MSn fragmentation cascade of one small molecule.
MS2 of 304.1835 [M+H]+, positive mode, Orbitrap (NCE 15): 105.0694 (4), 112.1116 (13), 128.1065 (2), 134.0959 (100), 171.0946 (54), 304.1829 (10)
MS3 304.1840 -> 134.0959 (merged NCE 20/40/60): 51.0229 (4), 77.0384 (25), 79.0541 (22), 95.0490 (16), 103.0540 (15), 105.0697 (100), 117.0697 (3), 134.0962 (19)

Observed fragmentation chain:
C17H26N3S+ -(C8H14N2S)-> C9H12N+
{"formula": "C17H25N3S", "smiles": "S=C1NCN(CCc2ccccc2)CN1C1CCCCC1", "name": "1-cyclohexyl-5-(2-phenylethyl)-1,3,5-triazinane-2-thione"}
